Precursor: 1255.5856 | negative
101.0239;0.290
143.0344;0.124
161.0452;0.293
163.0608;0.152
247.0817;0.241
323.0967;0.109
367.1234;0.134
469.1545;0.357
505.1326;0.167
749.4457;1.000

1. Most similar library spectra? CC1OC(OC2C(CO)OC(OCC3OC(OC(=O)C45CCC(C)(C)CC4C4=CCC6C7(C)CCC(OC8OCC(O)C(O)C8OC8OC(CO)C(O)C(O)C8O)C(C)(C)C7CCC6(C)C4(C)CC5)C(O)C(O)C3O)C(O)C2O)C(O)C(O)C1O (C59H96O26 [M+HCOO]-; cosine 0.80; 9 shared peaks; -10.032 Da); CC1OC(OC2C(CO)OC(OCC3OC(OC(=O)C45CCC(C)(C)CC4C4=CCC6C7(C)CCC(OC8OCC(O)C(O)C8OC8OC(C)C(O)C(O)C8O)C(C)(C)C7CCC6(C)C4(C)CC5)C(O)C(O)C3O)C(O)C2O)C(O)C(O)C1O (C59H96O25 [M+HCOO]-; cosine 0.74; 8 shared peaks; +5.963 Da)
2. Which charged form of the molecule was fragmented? [M+Cl]-
3. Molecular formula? C59H96O26
4. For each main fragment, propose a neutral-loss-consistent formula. 469.1545 C18H29O14-, 161.0452 C6H9O5-, 101.0239 C4H5O3-
5. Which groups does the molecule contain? ester; alcohol; glycoside; steroid-type tetracycle
6. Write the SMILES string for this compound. C=C(C)C1CCC2(C(=O)OC3OC(COC4OC(CO)C(OC5OC(C)C(O)C(O)C5O)C(O)C4O)C(O)C(O)C3O)CCC3(C)C(CCC4C5(C)CCC(OC6OCC(O)C(O)C6OC6OC(C)C(O)C(O)C6O)C(C)(CO)C5CCC43C)C12
7. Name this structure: Anemoside B4
8. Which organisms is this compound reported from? Pulsatilla chinensis, Pulsatilla cernua
9. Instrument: Orbitrap ID-X
10. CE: NCE 30
